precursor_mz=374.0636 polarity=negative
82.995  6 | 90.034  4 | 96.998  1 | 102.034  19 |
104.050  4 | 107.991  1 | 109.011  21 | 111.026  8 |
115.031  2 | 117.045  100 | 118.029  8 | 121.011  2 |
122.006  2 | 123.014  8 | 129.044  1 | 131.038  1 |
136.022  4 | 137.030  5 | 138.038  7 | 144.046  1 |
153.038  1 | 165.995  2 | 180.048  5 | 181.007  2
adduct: [M-H]-
formula: C17H17N3O3S2
precursor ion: C17H16N3O3S2-
fragments: 111.026 C6H7S-; 109.011 C6H5S-; 102.034 C7H4N-
rdbe: 11
smiles: N#Cc1ccc(S(=O)(=O)NCCC(=O)N2CCc3sccc3C2)cc1
name: 4-cyano-N-(3-oxo-3-{4H,5H,6H,7H-thieno[3,2-c]pyridin-5-yl}propyl)benzene-1-sulfonamide
instrument: Bruker timsTOF Pro 2
collision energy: 60 eV
ccs: 185.9
